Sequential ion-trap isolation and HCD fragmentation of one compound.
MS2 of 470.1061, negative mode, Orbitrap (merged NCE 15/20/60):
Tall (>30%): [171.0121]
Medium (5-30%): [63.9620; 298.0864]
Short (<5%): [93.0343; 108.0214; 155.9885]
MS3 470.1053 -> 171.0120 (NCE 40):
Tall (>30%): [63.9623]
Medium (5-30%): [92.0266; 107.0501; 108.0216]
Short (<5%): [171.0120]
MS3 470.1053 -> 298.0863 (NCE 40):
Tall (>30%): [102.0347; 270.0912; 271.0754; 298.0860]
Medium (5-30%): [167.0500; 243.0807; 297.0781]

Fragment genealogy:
C27H20NO5S- -(C20H13NO2)-> C7H7O3S-
C27H20NO5S- -(C7H8O3S)-> C20H12NO2-
Question: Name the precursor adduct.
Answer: [M-H]-
Question: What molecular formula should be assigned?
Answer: C27H21NO5S
Question: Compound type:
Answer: Benzenoids > Naphthalenes > Naphthols and derivatives
Question: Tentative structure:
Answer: N(c1cc(-c2c(O)ccc3ccccc23)c(O)c2ccccc12)S(=O)(=O)c1ccc(OC)cc1
